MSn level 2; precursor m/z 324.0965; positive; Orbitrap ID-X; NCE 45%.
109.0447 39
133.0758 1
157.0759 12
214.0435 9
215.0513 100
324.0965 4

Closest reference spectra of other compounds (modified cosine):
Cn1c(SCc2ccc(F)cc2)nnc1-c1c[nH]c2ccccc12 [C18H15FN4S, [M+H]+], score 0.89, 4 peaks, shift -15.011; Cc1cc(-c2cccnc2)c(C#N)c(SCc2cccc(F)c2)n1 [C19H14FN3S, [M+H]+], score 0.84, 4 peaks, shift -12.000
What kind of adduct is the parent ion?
[M+H]+
Assigned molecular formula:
C18H14FN3S
Present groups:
thioether; benzene ring; pyridine; aryl fluoride
Which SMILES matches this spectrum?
Cc1cc2nnc(SCc3ccccc3F)n2c2ccccc12
